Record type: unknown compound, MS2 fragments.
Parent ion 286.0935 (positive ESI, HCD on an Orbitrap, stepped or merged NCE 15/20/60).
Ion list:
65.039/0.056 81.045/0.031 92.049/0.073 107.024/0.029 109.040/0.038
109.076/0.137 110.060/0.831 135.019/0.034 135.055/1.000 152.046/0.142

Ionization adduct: [M+H]+
Based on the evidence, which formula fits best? C13H11N5O3
Top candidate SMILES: O=C(NCc1ccccn1)Nc1nnc(-c2ccco2)o1
